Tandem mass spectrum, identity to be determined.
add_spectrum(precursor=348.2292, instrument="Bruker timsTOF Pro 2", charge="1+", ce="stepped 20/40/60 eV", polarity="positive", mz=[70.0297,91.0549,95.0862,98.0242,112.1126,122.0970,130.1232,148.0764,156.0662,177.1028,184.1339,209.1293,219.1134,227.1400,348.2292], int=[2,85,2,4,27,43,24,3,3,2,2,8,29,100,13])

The [M+H]+ assignment implies a neutral mass of 348.2292 - 1.0073 = 347.2219 Da.
Within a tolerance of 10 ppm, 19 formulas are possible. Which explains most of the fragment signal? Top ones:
C16H30FN3O4 -0.3 ppm, 61%
C19H29N3O3 +3.0 ppm, 99%
C17H31F2N3S +3.6 ppm, 78%
C16H33N3O3S -6.7 ppm, 61%
C19H29N3O3 explains m/z 219.1134 as C12H15N2O2+, a fragment for which C17H31F2N3S has no subformula.
Preferred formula C19H29N3O3 -- +3.0 ppm, RDBE 7, strongest fragment support.
Key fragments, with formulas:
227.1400 C11H19N2O3+, loss of C8H11N
219.1134 C12H15N2O2+, loss of C7H15NO
209.1293 C11H17N2O2+, loss of C8H13NO
130.1232 C7H16NO+, loss of C12H14N2O2
122.0970 C8H12N+, loss of C11H18N2O3
112.1126 C7H14N+, loss of C12H16N2O3
91.0549 C7H7+, loss of C12H23N3O3; benzyl/tropylium
Substructure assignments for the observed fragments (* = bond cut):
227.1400 *C(=O)NCCC(=O)N1CC(C)OC(C)(C)C1
219.1134 *C(=O)CCNC(=O)N(C)Cc1ccccc1
130.1232 *N1CC(C)OC(C)(C)C1
122.0970 *N(C)Cc1ccccc1
Record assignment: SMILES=CC1CN(C(=O)CCNC(=O)N(C)Cc2ccccc2)CC(C)(C)O1; formula=C19H29N3O3
